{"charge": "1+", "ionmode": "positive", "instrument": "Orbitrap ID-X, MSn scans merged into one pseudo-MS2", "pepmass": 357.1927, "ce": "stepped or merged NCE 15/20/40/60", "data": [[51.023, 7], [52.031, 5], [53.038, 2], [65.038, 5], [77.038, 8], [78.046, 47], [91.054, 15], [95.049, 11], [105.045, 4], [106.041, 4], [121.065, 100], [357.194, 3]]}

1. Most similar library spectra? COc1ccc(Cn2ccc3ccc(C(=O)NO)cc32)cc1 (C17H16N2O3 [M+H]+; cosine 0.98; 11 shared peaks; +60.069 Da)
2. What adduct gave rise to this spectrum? [M+H]+
3. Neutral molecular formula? C19H24N4O3
4. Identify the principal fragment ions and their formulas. 121.065 C8H9O+, 95.049 C6H7O+, 91.054 C7H7+, 78.046 C6H6+, 77.038 C6H5+, 65.038 C5H5+, 52.031 C4H4+, 51.023 C4H3+
5. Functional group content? methoxy, urea, benzene ring, piperidine
6. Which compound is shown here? 3-(3-cyclopropyl-1,2,4-oxadiazol-5-yl)-N-[(4-methoxyphenyl)methyl]piperidine-1-carboxamide
7. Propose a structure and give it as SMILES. COc1ccc(CNC(=O)N2CCCC(c3nc(C4CC4)no3)C2)cc1
